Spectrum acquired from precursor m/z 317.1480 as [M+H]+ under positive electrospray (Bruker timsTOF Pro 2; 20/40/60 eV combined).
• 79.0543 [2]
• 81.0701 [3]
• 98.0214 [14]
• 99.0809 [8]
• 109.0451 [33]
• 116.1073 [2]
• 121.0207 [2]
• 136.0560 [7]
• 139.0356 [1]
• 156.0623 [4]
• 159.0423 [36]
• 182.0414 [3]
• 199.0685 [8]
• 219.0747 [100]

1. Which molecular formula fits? C15H19F3N2O2
2. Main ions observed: 219.0747 C9H10F3N2O+, 159.0423 C8H6F3+, 136.0560 C8H7FN+, 99.0809 C6H11O+, 98.0214 C2H3F3N+
3. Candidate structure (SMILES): CC1(NC(=O)NC(c2ccccc2)C(F)(F)F)CCOCC1
4. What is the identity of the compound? 3-(4-methyloxan-4-yl)-1-(2,2,2-trifluoro-1-phenylethyl)urea
